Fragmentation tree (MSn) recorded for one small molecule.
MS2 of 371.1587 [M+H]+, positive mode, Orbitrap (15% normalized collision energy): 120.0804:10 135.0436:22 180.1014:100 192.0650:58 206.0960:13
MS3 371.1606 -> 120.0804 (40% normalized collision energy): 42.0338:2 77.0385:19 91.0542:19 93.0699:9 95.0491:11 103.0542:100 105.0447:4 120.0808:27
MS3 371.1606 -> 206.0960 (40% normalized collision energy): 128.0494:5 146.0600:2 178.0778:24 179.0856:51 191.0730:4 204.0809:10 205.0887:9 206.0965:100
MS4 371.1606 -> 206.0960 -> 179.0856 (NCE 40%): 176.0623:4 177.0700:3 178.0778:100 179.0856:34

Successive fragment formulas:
C20H23N2O5+ -(C12H13NO5)-> C8H10N+
FORMULA	C20H22N2O5
SMILES	COC(=O)C(Cc1ccccc1)NC(=O)CNC(=O)c1ccc(OC)cc1
